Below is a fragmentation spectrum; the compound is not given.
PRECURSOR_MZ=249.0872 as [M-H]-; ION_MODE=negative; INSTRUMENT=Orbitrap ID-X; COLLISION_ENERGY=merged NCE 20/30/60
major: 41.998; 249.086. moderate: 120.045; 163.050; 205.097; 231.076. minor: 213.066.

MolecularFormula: C12H14N2O4. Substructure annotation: carboxylic acid, amide, benzene ring. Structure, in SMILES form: NC(=O)c1cccc(C(=O)NCCCC(=O)O)c1.
